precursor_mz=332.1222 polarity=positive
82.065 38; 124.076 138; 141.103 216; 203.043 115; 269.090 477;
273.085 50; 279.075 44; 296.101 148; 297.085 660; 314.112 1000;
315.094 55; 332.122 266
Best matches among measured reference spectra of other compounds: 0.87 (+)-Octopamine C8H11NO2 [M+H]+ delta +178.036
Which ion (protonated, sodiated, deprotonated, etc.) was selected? [M+H]+
Anyone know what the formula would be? C14H16F3N3O3
RDB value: 7
Give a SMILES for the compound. NC(=O)CC1(O)CCCN(C(=O)c2cccc(C(F)(F)F)n2)C1
Substance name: 2-{3-hydroxy-1-[6-(trifluoromethyl)pyridine-2-carbonyl]piperidin-3-yl}acetamide
Which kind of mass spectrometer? Bruker timsTOF Pro 2
Which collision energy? 20 eV
CCS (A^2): 167.3
